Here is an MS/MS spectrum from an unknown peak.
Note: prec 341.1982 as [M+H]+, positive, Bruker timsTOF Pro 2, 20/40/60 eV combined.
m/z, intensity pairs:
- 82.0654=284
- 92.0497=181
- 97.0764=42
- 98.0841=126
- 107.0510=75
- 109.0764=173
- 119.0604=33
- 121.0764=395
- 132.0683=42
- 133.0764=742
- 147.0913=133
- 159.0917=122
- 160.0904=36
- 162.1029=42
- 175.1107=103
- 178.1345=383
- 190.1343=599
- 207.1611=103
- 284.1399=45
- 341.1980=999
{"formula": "C19H24N4O2", "smiles": "CN1CCN(c2ncccc2CNC(=O)Cc2ccccc2O)CC1"}
